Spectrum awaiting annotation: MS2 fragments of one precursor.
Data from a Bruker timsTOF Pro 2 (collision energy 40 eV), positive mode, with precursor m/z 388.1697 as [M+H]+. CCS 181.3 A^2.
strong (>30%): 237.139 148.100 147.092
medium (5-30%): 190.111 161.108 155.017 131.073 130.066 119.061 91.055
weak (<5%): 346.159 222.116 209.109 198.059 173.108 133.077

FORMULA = C20H25N3O3S
SMILES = CC(=O)N1CCCN(Cc2cccc(S(=O)(=O)N(C)C)c2)c2ccccc21
